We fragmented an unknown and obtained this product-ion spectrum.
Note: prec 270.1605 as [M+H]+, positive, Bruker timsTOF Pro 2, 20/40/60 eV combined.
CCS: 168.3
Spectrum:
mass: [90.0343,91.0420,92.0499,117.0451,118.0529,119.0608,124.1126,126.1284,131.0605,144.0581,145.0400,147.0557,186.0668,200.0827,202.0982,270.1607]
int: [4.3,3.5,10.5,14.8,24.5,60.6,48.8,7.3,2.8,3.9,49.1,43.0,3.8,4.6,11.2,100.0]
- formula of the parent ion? C16H20N3O+
- Annotate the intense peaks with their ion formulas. 147.0557 C8H7N2O+; 145.0400 C8H5N2O+; 124.1126 C8H14N+; 119.0608 C7H7N2+; 118.0529 C7H6N2+
- Label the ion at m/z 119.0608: C7H7N2+
- From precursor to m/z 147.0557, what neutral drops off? C8H13N
- Formula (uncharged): C16H19N3O
- Which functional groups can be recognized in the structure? amide, pyridine
- Structure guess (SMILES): C=CCN(C(=O)c1c[nH]c2ncccc12)C1CCCC1
- Identify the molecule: N-cyclopentyl-N-(prop-2-en-1-yl)-1H-pyrrolo[2,3-b]pyridine-3-carboxamide
